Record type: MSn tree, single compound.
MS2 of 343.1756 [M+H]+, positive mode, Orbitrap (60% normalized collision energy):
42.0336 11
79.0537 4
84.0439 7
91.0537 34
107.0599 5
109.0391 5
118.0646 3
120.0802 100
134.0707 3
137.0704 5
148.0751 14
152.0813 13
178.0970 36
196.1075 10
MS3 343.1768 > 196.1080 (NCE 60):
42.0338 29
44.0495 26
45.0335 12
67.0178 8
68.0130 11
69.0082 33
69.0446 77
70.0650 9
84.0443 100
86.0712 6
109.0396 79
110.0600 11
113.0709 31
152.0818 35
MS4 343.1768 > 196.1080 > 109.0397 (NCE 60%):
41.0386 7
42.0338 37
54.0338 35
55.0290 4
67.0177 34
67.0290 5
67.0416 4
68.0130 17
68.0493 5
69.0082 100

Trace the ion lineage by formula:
C18H23N4O3+ -(C9H9NO)-> C9H14N3O2+ -(C4H9NO)-> C5H5N2O+
Formula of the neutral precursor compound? C18H22N4O3. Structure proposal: Cc1cc(=O)n(CC(=O)N(C)c2ccccc2)c(N2CCOCC2)n1. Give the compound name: N-METHYL-2-[4-METHYL-2-(MORPHOLIN-4-YL)-6-OXO-1,6-DIHYDROPYRIMIDIN-1-YL]-N-PHENYLACETAMIDE.
